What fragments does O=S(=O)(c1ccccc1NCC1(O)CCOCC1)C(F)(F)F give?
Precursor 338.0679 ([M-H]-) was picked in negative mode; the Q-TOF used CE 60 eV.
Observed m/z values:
Major (above 30% of base peak): 107.037 134.006 [C7H4NS-] 134.040
Moderate (5-30%): 77.039 [C6H5-] 82.960 90.035 [C6H4N-] 91.042 [C6H5N-] 114.034 [C8H4N-] 118.030 123.015 [C6H5NS-] 123.998 124.022 139.009 150.001 155.006
Minor (below 5%): 132.956 [CF3O2S-]
CCS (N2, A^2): 178.5
